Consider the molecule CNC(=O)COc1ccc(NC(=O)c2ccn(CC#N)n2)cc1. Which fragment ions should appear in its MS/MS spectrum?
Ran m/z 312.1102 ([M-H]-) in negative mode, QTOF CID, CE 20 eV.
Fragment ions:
intense [> 30 %]: 240.065
moderate [5–30 %]: 200.046,213.055,312.111
faint [≤ 5 %]: 285.099
